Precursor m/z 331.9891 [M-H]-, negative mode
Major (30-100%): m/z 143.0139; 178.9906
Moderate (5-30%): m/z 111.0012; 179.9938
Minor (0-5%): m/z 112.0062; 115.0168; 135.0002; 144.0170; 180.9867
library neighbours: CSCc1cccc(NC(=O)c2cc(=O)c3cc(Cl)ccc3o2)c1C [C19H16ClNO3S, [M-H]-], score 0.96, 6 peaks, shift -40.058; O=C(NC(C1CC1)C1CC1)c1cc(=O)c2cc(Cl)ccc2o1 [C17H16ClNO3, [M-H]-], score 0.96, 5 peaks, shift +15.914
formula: C16H9Cl2NO3
rdbe: 12
groups: amide; benzene ring; aryl chloride
smiles: O=C(Nc1ccccc1Cl)c1cc(=O)c2cc(Cl)ccc2o1
instrument: Bruker timsTOF Pro 2
collision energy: 40 eV
ccs: 173.1
